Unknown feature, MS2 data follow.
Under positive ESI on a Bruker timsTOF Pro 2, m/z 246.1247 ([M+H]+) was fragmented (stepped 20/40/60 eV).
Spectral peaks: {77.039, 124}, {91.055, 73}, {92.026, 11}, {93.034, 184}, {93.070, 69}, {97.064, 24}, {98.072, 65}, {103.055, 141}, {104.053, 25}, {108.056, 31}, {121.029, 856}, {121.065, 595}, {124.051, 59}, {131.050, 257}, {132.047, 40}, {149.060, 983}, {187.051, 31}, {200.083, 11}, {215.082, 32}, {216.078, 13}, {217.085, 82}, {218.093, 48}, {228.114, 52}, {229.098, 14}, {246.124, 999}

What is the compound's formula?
C13H15N3O2
What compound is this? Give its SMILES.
CCOc1ccccc1C(=O)Nc1cnn(C)c1
